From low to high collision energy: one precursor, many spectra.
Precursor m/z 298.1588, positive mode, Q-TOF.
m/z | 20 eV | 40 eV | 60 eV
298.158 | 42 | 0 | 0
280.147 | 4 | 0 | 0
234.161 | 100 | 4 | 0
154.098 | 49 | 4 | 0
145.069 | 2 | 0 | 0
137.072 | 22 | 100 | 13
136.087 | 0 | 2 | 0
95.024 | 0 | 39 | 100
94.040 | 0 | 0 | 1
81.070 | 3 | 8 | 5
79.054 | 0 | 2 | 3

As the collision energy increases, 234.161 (C13H20N3O+) gives way to 95.024 (C4H3N2O+) as the dominant ion.
ADDUCT: [M+H]+
FRAGMENTS: 234.161 C13H20N3O+, 154.098 C7H12N3O+, 137.072 C7H9N2O+, 95.024 C4H3N2O+
FORMULA: C14H23N3O2S
SMILES: CC(C)n1ccc(C(=O)NC2CCCC(S(C)=O)C2)n1
